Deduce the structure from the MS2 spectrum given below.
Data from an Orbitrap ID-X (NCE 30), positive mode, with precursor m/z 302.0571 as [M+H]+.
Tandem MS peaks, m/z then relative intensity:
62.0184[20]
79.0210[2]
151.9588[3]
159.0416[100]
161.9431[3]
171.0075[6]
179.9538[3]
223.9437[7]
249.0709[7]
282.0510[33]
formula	C12H10F3N3OS
smiles	Cc1n[nH]c(SCc2cccc(C(F)(F)F)c2)nc1=O
